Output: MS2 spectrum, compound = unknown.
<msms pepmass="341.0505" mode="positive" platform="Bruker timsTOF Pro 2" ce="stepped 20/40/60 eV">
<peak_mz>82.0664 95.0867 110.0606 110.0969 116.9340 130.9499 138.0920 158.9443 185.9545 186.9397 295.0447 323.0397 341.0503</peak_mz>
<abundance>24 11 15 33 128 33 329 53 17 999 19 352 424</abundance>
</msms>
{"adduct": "[M+H]+", "formula": "C14H17BrN2O3", "smiles": "Cc1oc(Br)cc1C(=O)NC1CC2CCCCN2C1=O", "name": "5-bromo-2-methyl-N-(3-oxo-octahydroindolizin-2-yl)furan-3-carboxamide"}
